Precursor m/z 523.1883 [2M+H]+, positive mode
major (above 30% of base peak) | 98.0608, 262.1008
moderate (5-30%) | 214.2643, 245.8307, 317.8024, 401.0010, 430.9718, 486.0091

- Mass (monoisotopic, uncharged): 261.0914
- Formula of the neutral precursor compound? C13H12FN3O2
- Structure, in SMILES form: CN1CC(c2nc(-c3cccc(F)c3)no2)CC1=O
- Instrument: Bruker timsTOF Pro 2
- CE: 60 eV
- Collision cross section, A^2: 216.3
